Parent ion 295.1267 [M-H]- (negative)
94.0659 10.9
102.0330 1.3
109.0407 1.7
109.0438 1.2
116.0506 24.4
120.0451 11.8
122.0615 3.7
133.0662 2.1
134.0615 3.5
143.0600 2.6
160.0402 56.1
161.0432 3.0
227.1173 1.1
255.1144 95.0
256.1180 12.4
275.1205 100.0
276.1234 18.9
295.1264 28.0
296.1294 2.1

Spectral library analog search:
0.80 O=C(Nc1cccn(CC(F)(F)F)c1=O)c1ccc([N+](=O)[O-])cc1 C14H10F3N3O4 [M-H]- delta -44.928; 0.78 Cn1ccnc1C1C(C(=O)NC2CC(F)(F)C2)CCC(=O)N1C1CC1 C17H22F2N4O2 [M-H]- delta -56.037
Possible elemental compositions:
C15H18F2N2O2 (+1.2 ppm), C9H20N4O7 (+2.6 ppm), C13H23F2O3P (-4.4 ppm), C8H15F3N8O (+6.4 ppm); 25 CHNOPSFCl formulas within 10 ppm
Best-fit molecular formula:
C15H18F2N2O2
Which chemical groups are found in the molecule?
amide, benzene ring, piperidine
Assigned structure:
c1ccccc1C(=O)NCC(=O)N1CCC(F)(F)C(C)C1
Instrument:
Bruker timsTOF Pro 2
Which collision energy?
20/40/60 eV combined
CCS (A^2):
163.8
